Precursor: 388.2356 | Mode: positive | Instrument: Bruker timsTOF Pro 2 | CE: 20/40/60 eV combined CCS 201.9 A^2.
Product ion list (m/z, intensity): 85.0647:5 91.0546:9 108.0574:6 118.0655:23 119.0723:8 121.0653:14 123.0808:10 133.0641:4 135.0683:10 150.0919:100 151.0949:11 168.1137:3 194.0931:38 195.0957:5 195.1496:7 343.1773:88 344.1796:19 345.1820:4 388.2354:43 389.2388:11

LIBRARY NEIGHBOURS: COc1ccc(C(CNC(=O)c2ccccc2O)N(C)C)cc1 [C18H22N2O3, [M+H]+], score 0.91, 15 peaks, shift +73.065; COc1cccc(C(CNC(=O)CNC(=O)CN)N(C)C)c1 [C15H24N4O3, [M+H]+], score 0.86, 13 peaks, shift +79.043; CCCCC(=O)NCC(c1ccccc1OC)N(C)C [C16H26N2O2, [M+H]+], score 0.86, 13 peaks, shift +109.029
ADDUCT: [M+H]+
FORMULA: C20H29N5O3
FRAGMENTS: 343.1773 C18H23N4O3+, 194.0931 C9H12N3O2+, 150.0919 C9H12NO+, 135.0683 C6H7N4+, 123.0808 C8H11O+, 121.0653 C8H9O+, 118.0655 C8H8N+, 91.0546 C7H7+
DIAGNOSTIC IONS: 91.0546 = benzyl/tropylium
SMILES: COc1cccc(C(CNC(=O)Nc2cnn(CC3CCCO3)c2)N(C)C)c1
NAME: 1-[2-(dimethylamino)-2-(3-methoxyphenyl)ethyl]-3-{1-[(oxolan-2-yl)methyl]-1H-pyrazol-4-yl}urea
